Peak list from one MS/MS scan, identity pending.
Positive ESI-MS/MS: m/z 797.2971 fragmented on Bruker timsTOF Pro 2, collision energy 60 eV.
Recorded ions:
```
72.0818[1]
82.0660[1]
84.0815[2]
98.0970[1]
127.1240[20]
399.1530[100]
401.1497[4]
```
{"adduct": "[2M+H]+", "formula": "C17H26N4O3S2", "smiles": "O=C(NCC1CCN(S(=O)(=O)c2cccs2)C1)N1CCN2CCC1CC2", "name": "N-{[1-(thiophene-2-sulfonyl)pyrrolidin-3-yl]methyl}-1,4-diazabicyclo[3.2.2]nonane-4-carboxamide"}
